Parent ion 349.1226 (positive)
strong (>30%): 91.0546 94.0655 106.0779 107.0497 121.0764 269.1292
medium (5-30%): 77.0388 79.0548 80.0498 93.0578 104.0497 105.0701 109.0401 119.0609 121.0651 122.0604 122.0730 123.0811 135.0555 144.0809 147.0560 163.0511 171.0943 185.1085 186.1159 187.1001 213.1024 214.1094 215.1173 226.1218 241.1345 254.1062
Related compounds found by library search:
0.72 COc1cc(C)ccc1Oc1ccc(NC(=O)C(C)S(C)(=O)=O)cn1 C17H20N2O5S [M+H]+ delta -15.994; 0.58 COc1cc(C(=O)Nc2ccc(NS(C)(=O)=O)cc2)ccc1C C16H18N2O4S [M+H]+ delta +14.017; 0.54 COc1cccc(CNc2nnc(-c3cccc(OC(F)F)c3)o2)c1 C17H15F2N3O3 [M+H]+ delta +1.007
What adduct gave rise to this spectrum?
[M+H]+
Formula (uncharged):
C17H20N2O4S
MS2 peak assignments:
107.0497 C7H7O+, 106.0779 C8H10+, 91.0546 C7H7+
Molecular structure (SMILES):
Cc1ccc(Oc2ccc(NC(=O)C(C)S(C)(=O)=O)cn2)cc1C
Which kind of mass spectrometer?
Bruker timsTOF Pro 2
Which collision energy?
60 eV
CCS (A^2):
189.3
